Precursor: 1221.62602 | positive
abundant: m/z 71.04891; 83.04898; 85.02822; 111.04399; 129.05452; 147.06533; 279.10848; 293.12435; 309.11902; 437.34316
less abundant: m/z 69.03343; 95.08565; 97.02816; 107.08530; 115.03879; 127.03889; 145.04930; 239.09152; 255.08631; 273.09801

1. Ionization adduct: [M+H]+
2. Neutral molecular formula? C59H96O26
3. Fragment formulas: 309.11902 C12H21O9+, 293.12435 C12H21O8+, 279.10848 C11H19O8+, 147.06533 C6H11O4+, 129.05452 C6H9O3+, 111.04399 C6H7O2+, 85.02822 C4H5O2+, 83.04898 C5H7O+
4. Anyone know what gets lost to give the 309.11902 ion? C47H76O17
5. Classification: Terpene glycosides
6. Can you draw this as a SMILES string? C=C(C)C1CCC2(C(=O)OC3OC(COC4OC(CO)C(OC5OC(C)C(O)C(O)C5O)C(O)C4O)C(O)C(O)C3O)CCC3(C)C(CCC4C5(C)CCC(OC6OCC(O)C(O)C6OC6OC(C)C(O)C(O)C6O)C(C)(CO)C5CCC43C)C12
7. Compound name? Anemoside B4
8. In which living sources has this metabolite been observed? Pulsatilla chinensis, Pulsatilla cernua
9. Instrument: Orbitrap ID-X
10. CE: NCE 15/20/60 merged
